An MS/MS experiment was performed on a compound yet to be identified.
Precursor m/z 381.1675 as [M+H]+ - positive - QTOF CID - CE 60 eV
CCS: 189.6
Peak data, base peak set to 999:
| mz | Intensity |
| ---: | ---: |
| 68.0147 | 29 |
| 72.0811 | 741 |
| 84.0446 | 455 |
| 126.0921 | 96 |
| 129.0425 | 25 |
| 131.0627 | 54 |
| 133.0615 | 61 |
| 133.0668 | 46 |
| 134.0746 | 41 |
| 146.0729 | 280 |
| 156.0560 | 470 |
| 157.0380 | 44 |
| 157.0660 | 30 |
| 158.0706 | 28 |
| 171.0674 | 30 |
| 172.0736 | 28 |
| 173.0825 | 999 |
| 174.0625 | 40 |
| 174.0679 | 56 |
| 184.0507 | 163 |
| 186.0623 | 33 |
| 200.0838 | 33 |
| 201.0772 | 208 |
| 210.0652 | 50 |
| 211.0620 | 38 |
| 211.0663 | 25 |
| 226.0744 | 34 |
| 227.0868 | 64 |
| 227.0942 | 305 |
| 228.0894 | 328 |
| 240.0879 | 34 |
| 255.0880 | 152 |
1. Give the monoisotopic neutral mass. 380.1597
2. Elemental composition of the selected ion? C19H21N6O3+
3. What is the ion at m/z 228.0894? C11H10N5O+
4. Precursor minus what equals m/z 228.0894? C8H11NO2
5. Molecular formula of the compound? C19H20N6O3
6. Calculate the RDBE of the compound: 13
7. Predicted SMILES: CCCN1CC(C(=O)Nc2ccc(-n3ncc4c(=O)[nH]cnc43)cc2)CC1=O
